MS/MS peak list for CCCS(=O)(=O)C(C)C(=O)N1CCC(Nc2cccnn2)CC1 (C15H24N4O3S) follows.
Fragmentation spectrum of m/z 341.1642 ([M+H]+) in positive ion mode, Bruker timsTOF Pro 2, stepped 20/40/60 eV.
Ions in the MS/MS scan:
82.065 12
84.081 8
96.056 15
120.056 8
134.072 18
135.079 20
148.087 8
341.165 100
